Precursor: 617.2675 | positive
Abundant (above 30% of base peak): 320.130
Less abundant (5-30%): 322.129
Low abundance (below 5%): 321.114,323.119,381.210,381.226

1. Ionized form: [2M+Na]+
2. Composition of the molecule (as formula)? C15H23NO3S
3. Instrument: Bruker timsTOF Pro 2
4. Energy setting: 40 eV
5. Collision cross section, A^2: 264.2
